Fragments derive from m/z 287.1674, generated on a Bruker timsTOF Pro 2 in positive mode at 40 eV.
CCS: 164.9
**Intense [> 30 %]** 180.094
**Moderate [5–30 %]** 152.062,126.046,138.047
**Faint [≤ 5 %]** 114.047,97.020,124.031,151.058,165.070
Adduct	[M+H]+
Formula	C16H19FN4
Smiles	CN(CC1CCCN1c1cc(F)ncn1)c1ccccc1
